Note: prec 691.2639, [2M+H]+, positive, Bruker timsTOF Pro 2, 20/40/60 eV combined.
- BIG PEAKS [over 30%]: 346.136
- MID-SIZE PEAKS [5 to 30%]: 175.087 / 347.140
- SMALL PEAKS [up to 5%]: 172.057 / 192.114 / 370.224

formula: C18H17F2N3O2
smiles: CN1C(=O)CC(NC(=O)Cc2c(F)cccc2F)C1c1cccnc1
